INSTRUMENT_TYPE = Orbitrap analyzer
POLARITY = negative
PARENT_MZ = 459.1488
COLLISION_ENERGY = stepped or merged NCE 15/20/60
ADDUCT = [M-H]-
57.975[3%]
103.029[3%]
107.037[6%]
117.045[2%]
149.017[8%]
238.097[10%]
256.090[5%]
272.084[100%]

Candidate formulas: C25H24N4O3S (-1.8 ppm), C10H22F6N10O2S (+1.9 ppm), C16H23F2N8O4P (+2.8 ppm), C22H25ClF4N2O2 (+4.4 ppm); 145 CHNOPSFCl formulas within 5 ppm. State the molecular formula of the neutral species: C25H24N4O3S. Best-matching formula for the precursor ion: C25H23N4O3S-. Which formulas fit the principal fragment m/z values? 238.097 C14H12N3O-; 149.017 C7H5N2S-; 103.029 C6H3N2-. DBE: 16. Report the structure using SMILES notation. c1(NC(=O)CC2C(=O)N(c3ccc(OC)cc3)C(=S)N2Cc2ccncc2)cccc(C)c1.
